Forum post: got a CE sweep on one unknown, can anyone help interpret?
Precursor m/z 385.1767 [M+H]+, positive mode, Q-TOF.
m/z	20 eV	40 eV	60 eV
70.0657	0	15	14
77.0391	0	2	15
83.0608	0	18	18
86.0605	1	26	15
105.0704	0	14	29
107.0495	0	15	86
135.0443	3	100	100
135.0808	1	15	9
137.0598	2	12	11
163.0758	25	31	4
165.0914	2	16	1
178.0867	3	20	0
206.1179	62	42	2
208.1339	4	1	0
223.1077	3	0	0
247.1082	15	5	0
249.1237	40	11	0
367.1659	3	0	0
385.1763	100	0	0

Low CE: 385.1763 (C21H25N2O5+) most intense. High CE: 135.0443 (C8H7O2+) most intense.
Fragments	249.1237 C13H17N2O3+, 247.1082 C13H15N2O3+, 206.1179 C12H16NO2+, 178.0867 C10H12NO2+, 165.0914 C10H13O2+, 163.0758 C10H11O2+, 137.0598 C8H9O2+, 135.0808 C9H11O+
Formula	C21H24N2O5
Smiles	COc1ccc2c(c1)OCCN(C(C)C(=O)NCc1ccc(C(=O)O)cc1)C2
